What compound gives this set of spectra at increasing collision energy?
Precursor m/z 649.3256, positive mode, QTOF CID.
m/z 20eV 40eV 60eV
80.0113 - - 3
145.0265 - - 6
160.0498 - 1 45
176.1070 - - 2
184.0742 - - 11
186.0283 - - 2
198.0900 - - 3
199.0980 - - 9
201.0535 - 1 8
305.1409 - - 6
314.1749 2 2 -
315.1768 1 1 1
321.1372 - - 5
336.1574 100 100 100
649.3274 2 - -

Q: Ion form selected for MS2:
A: [2M+Na]+
Q: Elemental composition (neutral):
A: C19H23NO3
Q: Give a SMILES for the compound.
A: COc1cc(C)ccc1OCC(=O)N(C)c1ccc(C)cc1C
